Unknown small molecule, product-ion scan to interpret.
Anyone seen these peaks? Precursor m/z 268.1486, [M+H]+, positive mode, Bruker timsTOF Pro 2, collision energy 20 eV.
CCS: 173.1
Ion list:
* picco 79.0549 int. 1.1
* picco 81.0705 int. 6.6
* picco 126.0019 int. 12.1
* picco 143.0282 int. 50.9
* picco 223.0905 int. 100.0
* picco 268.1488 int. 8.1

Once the [M+H]+ adduct is accounted for, M = 268.1486 - 1.0073 = 267.1413 Da.
Formula: C13H21N3OS, +3.0 ppm, RDBE 5 (one of 14 candidates at 10 ppm).
Fragment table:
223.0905 C11H15N2OS+, loss of dimethylamine or ethylamine (C2H7N)
143.0282 C5H7N2OS+, loss of C8H15N
126.0019 C5H4NOS+, loss of C8H18N2
81.0705 C6H9+, loss of C7H13N3OS
Bond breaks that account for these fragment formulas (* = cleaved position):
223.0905 *C1CCC(NC(=O)c2cc(C)sn2)CC1
143.0282 *NC(=O)c1cc(C)sn1
126.0019 *C(=O)c1cc(C)sn1
81.0705 *C1CCC(*)CC1
Verdict: N(C(=O)c1cc(C)sn1)C1CCC(N(C)C)CC1 (formula C13H21N3OS).
